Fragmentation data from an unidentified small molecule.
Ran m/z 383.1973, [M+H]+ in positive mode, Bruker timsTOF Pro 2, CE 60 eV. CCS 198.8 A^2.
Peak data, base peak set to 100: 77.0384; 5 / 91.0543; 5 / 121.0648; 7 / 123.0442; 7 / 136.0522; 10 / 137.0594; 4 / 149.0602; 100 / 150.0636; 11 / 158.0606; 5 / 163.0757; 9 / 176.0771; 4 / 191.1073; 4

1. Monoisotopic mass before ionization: 382.1893
2. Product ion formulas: 163.0757 C10H11O2+, 149.0602 C9H9O2+, 136.0522 C8H8O2+, 123.0442 C7H7O2+, 121.0648 C8H9O+
3. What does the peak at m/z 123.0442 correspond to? C7H7O2+
4. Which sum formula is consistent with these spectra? C22H26N2O4
5. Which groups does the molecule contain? phenol, urea, benzene ring
6. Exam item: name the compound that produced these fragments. N-[1-(2,3-dihydro-1,4-benzodioxin-6-yl)-2-methylpropyl]-7-hydroxy-1,2,3,4-tetrahydroisoquinoline-2-carboxamide
7. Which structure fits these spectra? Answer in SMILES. CC(C)C(NC(=O)N1CCc2ccc(O)cc2C1)c1ccc2c(c1)OCCO2
